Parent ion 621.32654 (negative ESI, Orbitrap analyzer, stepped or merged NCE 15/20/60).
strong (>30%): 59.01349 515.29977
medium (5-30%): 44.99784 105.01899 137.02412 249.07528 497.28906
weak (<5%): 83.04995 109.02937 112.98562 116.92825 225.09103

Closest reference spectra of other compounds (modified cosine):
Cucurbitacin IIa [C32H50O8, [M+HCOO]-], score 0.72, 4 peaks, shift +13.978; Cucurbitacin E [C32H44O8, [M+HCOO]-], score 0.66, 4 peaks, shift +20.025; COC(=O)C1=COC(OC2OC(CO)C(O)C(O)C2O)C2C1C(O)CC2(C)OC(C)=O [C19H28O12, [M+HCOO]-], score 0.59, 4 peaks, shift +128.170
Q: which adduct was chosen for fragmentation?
[M+HCOO]-
Elemental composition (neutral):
C32H48O9
Metabolite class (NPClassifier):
Terpenoids; Steroids; Cardenolides
Tentative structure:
O(C1CCC2(C)C(CCC3C2CCC2(C)C(C4=CC(=O)OC4)C(OC(C)=O)CC32O)C1)C1CC(OC)C(O)C(C)O1
Reported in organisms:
Nerium oleander, Plumeria obtusa
